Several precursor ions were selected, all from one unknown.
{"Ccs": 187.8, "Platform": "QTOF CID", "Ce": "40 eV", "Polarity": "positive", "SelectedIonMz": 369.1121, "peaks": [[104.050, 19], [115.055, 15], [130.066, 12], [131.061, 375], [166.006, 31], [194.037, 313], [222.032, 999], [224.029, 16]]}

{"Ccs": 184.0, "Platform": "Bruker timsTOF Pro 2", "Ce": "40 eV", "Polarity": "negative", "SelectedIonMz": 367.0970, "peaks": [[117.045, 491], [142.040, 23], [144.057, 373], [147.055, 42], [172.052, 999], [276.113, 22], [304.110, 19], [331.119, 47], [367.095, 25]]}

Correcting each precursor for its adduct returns 368.1048 from 369.1121 as [M+H]+, 368.1043 from 367.0970 as [M-H]-.
- Proposed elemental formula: C19H17ClN4O2
- Assign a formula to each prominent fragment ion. from the [M+H]+ precursor, 222.032 C11H9ClNO2+; 194.037 C10H9ClNO+; 166.006 C8H5ClNO+; 131.061 C8H7N2+
- Assigned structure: O=C(NCc1nc2ccccc2[nH]1)c1cc(N2CCCC2=O)ccc1Cl
